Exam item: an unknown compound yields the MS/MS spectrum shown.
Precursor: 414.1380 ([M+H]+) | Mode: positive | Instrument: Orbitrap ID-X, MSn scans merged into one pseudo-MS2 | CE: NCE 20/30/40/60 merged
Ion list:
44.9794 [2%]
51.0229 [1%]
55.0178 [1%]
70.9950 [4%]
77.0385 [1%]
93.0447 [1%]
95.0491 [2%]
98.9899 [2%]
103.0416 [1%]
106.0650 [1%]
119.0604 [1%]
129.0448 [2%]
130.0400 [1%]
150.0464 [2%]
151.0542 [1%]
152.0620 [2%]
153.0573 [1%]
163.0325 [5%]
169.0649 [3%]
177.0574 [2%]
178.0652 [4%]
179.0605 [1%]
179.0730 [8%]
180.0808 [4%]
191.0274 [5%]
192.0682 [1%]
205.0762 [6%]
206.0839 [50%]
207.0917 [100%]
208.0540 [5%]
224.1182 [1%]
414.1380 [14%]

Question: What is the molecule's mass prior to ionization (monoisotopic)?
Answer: 413.1310
Question: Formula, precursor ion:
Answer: C23H20N5OS+
Question: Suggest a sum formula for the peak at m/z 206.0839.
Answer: C14H10N2+
Question: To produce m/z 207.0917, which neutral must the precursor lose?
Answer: C9H9N3OS
Question: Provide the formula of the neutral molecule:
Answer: C23H19N5OS
Question: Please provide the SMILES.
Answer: O=C(Cc1csc(-n2cccc2)n1)NC(c1ccccc1)c1nc2ccccc2[nH]1
